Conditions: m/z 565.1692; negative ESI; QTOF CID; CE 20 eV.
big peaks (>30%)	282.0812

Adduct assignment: [2M-H]-. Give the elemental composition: C13H17NO4S. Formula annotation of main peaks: 282.0812 C13H16NO4S-. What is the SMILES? Cc1cc(C(=O)N2CCOCC2CC(=O)O)c(C)s1.
